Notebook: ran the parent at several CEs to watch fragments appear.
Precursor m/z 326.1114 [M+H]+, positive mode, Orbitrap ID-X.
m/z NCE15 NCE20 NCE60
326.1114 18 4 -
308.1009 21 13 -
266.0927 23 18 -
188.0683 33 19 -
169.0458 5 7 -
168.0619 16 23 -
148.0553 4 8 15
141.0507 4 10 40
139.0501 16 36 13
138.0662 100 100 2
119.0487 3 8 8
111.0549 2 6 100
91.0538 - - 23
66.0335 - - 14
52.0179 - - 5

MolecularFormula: C15H14F3N3O2
Structure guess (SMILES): c1(C(=O)NC(CO)c2ccccc2C(F)(F)F)cnc(C)cn1
